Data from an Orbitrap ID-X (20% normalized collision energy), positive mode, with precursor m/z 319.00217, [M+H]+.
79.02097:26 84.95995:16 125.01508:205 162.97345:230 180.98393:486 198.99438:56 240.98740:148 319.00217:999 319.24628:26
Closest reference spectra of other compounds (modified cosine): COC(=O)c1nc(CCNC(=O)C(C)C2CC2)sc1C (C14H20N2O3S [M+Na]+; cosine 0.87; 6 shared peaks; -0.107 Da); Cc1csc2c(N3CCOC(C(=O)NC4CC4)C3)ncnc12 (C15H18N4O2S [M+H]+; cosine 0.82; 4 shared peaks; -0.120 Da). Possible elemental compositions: C8H9F2O9P (-1.0 ppm), C11H6ClF3N4S (-1.5 ppm), C10H7FN2O7S (-2.8 ppm), C9H10F3O5PS (+3.2 ppm), C14H8ClN2O3P (-3.8 ppm); 51 CHNOPSFCl formulas within 5 ppm. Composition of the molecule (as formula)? C11H6ClF3N4S. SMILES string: FC(F)(F)c1nnc2sc(Cc3ccccc3Cl)nn12. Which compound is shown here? 6-(2-chlorobenzyl)-3-(trifluoromethyl)[1,2,4]triazolo[3,4-b][1,3,4]thiadiazole.
